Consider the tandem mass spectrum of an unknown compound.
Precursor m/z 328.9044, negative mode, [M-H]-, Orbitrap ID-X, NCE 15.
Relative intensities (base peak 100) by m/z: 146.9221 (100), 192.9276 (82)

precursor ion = C12H7BrClO2S-
formula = C12H8BrClO2S
groups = carboxylic acid, thioether, benzene ring, aryl chloride, aryl bromide
smiles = O=C(O)CSc1ccc(Br)c2cccc(Cl)c12
